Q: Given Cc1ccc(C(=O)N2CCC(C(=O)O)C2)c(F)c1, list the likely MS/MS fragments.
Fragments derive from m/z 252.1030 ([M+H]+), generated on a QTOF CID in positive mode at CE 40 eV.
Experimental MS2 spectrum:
+++ over 30%: [137.040 [C8H6FO+] 109.046 [C7H6F+]]
++ 5 to 30%: [83.030]
